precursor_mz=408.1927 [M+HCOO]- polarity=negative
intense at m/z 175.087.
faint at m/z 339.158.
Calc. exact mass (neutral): 363.1947
Neutral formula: C22H25N3O2
Fragment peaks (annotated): 175.087 C10H11N2O-
Putative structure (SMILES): Cc1ccccc1C1(CNC(=O)N2CCNC(=O)C2c2ccccc2)CC1
Which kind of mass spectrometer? Bruker timsTOF Pro 2
Collision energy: 40 eV
CCS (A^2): 200.3
